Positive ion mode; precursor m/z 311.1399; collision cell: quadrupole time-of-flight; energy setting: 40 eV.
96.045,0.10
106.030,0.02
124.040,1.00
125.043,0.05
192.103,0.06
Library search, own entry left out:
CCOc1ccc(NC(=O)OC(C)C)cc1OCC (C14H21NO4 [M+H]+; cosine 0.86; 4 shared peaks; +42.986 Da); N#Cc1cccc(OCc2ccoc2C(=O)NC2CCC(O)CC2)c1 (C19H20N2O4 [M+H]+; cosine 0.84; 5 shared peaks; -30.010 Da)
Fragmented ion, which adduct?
[M+H]+
Which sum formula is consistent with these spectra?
C18H18N2O3
Precursor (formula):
C18H19N2O3+
SMILES:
N#Cc1cccc(OCc2ccoc2C(=O)NC2CCCC2)c1
Exam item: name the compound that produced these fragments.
3-[(3-cyanophenoxy)methyl]-N-cyclopentylfuran-2-carboxamide
